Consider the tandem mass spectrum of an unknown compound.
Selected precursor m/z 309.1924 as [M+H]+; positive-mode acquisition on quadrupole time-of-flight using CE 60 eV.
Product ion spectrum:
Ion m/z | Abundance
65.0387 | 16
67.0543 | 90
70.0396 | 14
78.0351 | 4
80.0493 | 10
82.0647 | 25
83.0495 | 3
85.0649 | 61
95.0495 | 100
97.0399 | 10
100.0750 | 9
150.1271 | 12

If [M+H]+ is correct, the neutral compound is 309.1924 - 1.0073 = 308.1851 Da.
Mass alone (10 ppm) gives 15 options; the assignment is C15H24N4O3, error +0.9 ppm, RDBE 6.
Main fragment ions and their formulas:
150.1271 C10H16N+, loss of C5H9N3O3
95.0495 C6H7O+, loss of C9H18N4O2
85.0649 C5H9O+, loss of C10H16N4O2
82.0647 C5H8N+, loss of C10H17N3O3
70.0396 C2H4N3+, loss of C13H21NO3
67.0543 C5H7+, loss of C10H18N4O3
65.0387 C5H5+, loss of C10H20N4O3
Explained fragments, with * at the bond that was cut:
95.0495 *C(=O)C1(*)CCCC1
85.0649 *OC1(*)CCCC1
70.0396 *n1ccnn1
67.0543 *C1(*)CCCC1
Conclusion: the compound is CCOC1(C(=O)N2CCC(O)(Cn3ccnn3)C2)CCCC1, formula C15H24N4O3.
